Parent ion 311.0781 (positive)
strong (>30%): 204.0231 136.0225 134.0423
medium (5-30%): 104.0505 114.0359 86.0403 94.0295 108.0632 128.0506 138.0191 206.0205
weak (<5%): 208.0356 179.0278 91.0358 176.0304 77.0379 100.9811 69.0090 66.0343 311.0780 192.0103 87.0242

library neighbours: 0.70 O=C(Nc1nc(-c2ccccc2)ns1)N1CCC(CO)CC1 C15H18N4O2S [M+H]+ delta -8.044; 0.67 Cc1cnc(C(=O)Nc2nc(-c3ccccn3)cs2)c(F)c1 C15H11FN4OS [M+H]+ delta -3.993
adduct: [M+H]+
candidate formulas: C13H12F2N4OS (+2.7 ppm), C12H14ClF3N2O2 (+4.0 ppm), C11H18O8S (-4.6 ppm), C13H7FN8O (-6.0 ppm); 64 CHNOPSFCl formulas within 10 ppm
formula: C13H12F2N4OS
smiles: O=C(Nc1nc(-c2ccccc2)ns1)N1CCC(F)(F)C1
instrument: Bruker timsTOF Pro 2
collision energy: 40 eV
ccs: 169.6
